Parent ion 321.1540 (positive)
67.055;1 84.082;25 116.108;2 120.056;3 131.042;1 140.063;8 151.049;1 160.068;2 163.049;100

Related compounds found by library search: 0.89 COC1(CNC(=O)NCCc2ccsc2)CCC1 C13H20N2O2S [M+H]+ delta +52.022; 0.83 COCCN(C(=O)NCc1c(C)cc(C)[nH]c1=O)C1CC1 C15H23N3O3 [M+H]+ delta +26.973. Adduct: [M+H]+. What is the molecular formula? C13H19F3N4O2. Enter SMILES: COC1(CNC(=O)NCc2cn(C)nc2C(F)(F)F)CCC1. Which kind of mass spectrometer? Bruker timsTOF Pro 2. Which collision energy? 40 eV. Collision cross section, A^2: 168.2.
